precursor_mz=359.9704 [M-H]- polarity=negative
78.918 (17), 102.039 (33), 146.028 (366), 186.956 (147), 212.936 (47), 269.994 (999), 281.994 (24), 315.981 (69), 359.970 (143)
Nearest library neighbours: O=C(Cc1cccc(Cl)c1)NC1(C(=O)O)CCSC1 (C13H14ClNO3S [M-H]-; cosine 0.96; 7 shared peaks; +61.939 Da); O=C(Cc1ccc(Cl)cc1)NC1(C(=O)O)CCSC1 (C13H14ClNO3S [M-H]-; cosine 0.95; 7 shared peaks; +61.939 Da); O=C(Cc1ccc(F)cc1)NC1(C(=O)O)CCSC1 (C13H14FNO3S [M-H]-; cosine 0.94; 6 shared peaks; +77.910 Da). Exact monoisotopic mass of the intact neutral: 360.9784. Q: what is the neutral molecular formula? C13H13BrFNO3S. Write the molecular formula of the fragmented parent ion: C13H12BrFNO3S-. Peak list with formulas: 315.981 C12H12BrFNOS-, 269.994 C11H10BrFNO-, 212.936 C8H3BrFO-, 186.956 C7H5BrF-, 146.028 C5H8NO2S-. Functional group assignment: carboxylic acid; amide; thioether; benzene ring; aryl fluoride; aryl bromide. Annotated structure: O=C(Cc1ccc(F)c(Br)c1)NC1(C(=O)O)CCSC1. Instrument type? Bruker timsTOF Pro 2. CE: 20 eV. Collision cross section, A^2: 175.6.
